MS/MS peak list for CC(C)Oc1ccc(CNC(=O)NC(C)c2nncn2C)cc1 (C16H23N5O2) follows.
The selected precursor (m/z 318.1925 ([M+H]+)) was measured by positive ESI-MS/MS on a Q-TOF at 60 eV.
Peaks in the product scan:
n,m/z,abundance,assignment
1,107.0499,100,C7H7O+
2,84.0560,45,C3H6N3+
3,77.0390,22,C6H5+
4,110.0721,17,C5H8N3+
5,79.0543,6,C6H7+
CCS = 178.9
